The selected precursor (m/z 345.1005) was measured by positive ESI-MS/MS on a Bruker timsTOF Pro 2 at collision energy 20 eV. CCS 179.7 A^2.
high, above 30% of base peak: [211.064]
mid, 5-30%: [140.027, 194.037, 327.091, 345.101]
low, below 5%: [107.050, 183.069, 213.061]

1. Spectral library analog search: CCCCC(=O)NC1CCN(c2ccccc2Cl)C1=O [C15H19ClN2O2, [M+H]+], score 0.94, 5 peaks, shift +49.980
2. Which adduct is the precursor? [M+H]+
3. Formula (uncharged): C18H17ClN2O3
4. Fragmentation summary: 327.091 C18H16ClN2O2+, 211.064 C10H12ClN2O+, 194.037 C10H9ClNO+, 140.027 C7H7ClN+
5. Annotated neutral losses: H2O (water) to 327.091
6. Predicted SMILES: O=C(Cc1cccc(O)c1)NC1CCN(c2ccccc2Cl)C1=O
7. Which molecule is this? N-[1-(2-chlorophenyl)-2-oxopyrrolidin-3-yl]-2-(3-hydroxyphenyl)acetamide
